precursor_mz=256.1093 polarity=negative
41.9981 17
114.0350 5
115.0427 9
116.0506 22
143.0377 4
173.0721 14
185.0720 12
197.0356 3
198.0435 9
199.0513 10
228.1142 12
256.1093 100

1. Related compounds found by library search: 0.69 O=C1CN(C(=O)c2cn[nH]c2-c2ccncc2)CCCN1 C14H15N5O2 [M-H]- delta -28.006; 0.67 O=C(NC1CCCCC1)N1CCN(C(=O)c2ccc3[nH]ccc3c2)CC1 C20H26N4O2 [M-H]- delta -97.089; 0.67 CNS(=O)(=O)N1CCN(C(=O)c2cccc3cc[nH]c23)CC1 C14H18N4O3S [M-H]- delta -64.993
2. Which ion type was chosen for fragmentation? [M-H]-
3. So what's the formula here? C14H15N3O2
4. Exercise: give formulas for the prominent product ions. 228.1142 C13H14N3O-, 199.0513 C11H7N2O2-, 198.0435 C11H6N2O2-, 185.0720 C11H9N2O-, 173.0721 C10H9N2O-, 116.0506 C8H6N-, 115.0427 C8H5N-, 41.9981 CNO-
5. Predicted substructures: amide, lactam, benzene ring, indole
6. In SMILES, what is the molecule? O=C1CN(C(=O)c2ccc3cc[nH]c3c2)CCCN1
7. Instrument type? Orbitrap ID-X, MSn scans merged into one pseudo-MS2
8. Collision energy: NCE 20/40/45/60 merged
